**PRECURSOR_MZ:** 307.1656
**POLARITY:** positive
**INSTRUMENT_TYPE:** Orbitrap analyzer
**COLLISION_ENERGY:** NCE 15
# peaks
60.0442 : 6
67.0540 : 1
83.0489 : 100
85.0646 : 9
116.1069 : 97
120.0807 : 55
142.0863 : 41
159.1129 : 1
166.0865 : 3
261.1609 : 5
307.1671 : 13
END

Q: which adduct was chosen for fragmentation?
[M+H]+
Which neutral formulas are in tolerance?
C16H22N2O4 (+1.2 ppm), C13H23FN2O5 (-2.5 ppm), C9H19F5N6 (-2.7 ppm), C11H23ClN6O2 (+4.0 ppm), C14H27O5P (-4.2 ppm); 12 CHNOPSFCl formulas within 5 ppm
Based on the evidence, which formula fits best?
C16H22N2O4
What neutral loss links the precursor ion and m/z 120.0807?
C8H13NO4
Proposed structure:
Cc1cccc(C(NC(=O)N(C)C2CCOCC2)C(=O)O)c1
